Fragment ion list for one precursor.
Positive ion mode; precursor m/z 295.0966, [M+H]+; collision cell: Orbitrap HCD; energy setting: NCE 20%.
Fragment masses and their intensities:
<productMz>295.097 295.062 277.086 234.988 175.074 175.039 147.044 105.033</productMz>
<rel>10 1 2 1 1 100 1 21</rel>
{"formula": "C18H14O4", "smiles": "COc1c(C(=O)CC(=O)c2ccccc2)ccc2occc12", "name": "Pongamol"}
